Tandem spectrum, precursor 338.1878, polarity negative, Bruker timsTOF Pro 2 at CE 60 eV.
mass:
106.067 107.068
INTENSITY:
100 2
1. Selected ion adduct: [M-H]-
2. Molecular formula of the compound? C20H25N3O2
3. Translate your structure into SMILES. CC(=O)Nc1ccc(CNc2ccc(C(=O)NC(C)C)c(C)c2)cc1
